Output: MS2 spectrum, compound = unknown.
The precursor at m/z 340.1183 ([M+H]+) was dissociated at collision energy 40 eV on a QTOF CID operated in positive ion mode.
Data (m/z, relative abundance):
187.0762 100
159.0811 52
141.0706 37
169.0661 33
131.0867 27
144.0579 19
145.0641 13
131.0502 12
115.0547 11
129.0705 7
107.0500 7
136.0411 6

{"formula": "C19H17NO5", "smiles": "O=C(O)c1cc(NC(=O)C2CC23CCOc2ccccc23)ccc1O"}
